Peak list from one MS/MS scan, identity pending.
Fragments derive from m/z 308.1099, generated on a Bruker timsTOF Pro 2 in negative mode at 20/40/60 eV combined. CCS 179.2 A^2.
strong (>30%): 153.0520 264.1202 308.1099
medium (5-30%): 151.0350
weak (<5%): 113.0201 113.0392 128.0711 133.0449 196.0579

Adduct [M-H]- -> M = 308.1099 + 1.0073 = 309.1172 Da
Of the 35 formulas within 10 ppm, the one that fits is C16H17F2NO3 (-1.5 ppm, RDBE 8).
Main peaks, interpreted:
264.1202 C15H16F2NO-, loss of carbon dioxide (CO2)
196.0579 C10H8F2NO-, loss of C6H8O2
153.0520 C9H7F2-, loss of C7H9NO3
151.0350 C9H5F2-, loss of C7H11NO3
113.0201 C6H3F2-, loss of C10H13NO3
Possible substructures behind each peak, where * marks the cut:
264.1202 *C1CCCN(C(=O)C2CC2c2ccc(F)c(F)c2)C1
196.0579 *N(*)C(=O)C1CC1c1ccc(F)c(F)c1
153.0520 *C1CC1c1ccc(F)c(F)c1
151.0350 *C1CC1c1ccc(F)c(F)c1
Pretty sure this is (3S)-1-[2-(3,4-difluorophenyl)cyclopropanecarbonyl]piperidine-3-carboxylic acid, C16H17F2NO3, SMILES O=C(O)C1CCCN(C(=O)C2CC2c2ccc(F)c(F)c2)C1.
